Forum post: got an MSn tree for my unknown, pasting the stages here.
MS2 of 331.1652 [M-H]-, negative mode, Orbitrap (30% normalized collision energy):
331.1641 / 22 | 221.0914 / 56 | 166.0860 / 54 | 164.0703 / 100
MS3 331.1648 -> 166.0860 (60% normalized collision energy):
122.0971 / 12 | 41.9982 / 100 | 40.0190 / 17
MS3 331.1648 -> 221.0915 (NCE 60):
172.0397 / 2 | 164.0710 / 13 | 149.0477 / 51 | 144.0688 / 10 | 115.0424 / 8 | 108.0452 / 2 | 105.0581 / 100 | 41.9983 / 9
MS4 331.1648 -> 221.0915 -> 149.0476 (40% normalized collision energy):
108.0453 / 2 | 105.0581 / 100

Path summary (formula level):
C18H23N2O4- -(C7H10O)-> C11H13N2O3- -(C3H6NO)-> C8H7NO2-
Assigned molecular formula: C18H24N2O4
Q: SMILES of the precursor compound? COC(=O)c1ccc(NC(=O)CNC(=O)C2CCCCC2)c(C)c1
Name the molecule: Methyl 4-(2-(cyclohexanecarboxamido)acetamido)-3-methylbenzoate
